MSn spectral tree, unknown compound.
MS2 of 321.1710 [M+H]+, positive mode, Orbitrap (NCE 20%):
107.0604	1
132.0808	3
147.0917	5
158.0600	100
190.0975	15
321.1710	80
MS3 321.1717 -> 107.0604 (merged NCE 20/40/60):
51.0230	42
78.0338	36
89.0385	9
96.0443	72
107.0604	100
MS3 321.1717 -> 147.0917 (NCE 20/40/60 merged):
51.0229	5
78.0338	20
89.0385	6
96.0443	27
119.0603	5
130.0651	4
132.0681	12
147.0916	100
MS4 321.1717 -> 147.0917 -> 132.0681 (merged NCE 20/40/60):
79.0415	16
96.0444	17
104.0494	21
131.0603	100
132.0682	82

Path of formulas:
C19H21N4O+ -(C13H14N2O)-> C6H7N2+
C19H21N4O+ -(C10H10N2O)-> C9H11N2+ -(CH3)-> C8H8N2+
1. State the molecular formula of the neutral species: C19H20N4O
2. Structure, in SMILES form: Cn1c(C(=O)NC2CCN(c3ccccn3)C2)cc2ccccc21
